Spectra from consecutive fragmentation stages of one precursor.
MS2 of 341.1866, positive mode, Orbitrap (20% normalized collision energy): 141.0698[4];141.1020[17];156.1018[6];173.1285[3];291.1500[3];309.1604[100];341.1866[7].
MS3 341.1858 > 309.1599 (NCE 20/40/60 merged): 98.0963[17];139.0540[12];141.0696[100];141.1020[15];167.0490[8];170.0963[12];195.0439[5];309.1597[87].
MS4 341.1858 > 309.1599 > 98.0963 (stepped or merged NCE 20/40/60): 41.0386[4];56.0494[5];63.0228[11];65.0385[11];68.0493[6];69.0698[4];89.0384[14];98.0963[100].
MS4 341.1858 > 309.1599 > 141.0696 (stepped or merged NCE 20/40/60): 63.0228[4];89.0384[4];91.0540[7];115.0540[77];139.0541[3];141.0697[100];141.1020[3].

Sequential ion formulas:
C20H25N2O3+ -(CH4O)-> C19H21N2O2+ -(C13H9NO2)-> C6H12N+
C20H25N2O3+ -(CH4O)-> C19H21N2O2+ -(C8H12N2O2)-> C11H9+
Precursor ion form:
[M+H]+
From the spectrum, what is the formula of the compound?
C20H24N2O3
Any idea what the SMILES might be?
COC(=O)N1CCC(CNC(=O)Cc2cccc3ccccc23)CC1
